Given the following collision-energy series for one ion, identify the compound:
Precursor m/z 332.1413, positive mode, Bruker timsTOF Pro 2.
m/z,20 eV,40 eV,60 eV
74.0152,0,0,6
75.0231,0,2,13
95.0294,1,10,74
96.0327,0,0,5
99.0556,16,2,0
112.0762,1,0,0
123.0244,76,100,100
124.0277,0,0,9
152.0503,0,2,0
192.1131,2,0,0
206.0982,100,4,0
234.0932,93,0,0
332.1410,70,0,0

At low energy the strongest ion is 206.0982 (C12H13FNO+), but at high energy 123.0244 (C7H4FO+) outgrows it.
{"adduct": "[M+H]+", "fragments": "234.0932 C13H13FNO2+; 206.0982 C12H13FNO+; 123.0244 C7H4FO+; 99.0556 C4H7N2O+; 95.0294 C6H4F+; 75.0231 C6H3+", "formula": "C17H18FN3O3", "smiles": "Cc1cc(NC(=O)C2CCN(C(=O)c3ccccc3F)CC2)no1"}
